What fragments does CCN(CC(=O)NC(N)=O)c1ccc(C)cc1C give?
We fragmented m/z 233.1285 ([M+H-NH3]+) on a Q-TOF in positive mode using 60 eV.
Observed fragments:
W (≤ 5 %): 90.0468,115.0546,130.0663,131.0735,146.0967,148.1116
M (5–30 %): 106.0652,107.0846,119.0725,120.0806
S (> 30 %): 77.0386,79.0542,91.0544,103.0546,105.0703,117.0576,132.0810,134.0965
